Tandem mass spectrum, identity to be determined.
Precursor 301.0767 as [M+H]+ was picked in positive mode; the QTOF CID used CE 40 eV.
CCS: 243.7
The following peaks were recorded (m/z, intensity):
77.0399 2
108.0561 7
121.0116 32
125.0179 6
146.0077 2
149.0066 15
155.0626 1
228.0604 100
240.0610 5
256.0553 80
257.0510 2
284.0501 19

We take [M+H]+, so the intact neutral weighs 301.0767 - 1.0073 = 300.0694 Da.
Elemental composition C14H12N4O2S (+4.4 ppm, RDBE 11), picked from 57 formulas within 10 ppm.
Here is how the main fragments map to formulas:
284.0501 C14H10N3O2S+, loss of ammonia (H3N)
256.0553 C13H10N3OS+, loss of formamide (or NH3 + CO) (CH3NO)
240.0610 C13H10N3S+, loss of CH3NO2
228.0604 C12H10N3S+, loss of C2H3NO2
Fragment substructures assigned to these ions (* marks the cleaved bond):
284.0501 *C(=O)c1cc(-c2csc(-c3cnn(C)c3)n2)ccc1O
256.0553 *c1cc(-c2csc(-c3cnn(C)c3)n2)ccc1O
240.0610 *c1ccc(-c2csc(-c3cnn(C)c3)n2)cc1*
Assigned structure Cn1cc(-c2nc(-c3ccc(O)c(C(N)=O)c3)cs2)cn1; molecular formula C14H12N4O2S.
